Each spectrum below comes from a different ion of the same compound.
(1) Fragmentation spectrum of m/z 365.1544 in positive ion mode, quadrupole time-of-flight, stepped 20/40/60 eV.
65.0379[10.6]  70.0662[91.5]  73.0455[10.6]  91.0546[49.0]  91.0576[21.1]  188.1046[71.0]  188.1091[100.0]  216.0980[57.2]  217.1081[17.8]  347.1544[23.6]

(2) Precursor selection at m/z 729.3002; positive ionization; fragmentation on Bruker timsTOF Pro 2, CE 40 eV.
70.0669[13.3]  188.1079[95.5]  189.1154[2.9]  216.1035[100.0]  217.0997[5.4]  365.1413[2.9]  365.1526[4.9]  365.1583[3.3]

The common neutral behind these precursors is 364.1471 from 365.1544 as [M+H]+, 364.1465 from 729.3002 as [2M+H]+.
{"formula": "C18H24N2O4S", "fragments": "from the [2M+H]+ precursor, 365.1526 C18H25N2O4S+; 217.0997 C9H17N2O2S+; 216.1035 C13H14NO2+; 188.1079 C12H14NO+; 70.0669 C4H8N+", "smiles": "CN(C(=O)C1CCCN1C(=O)Cc1ccccc1)C1CCS(=O)(=O)C1"}
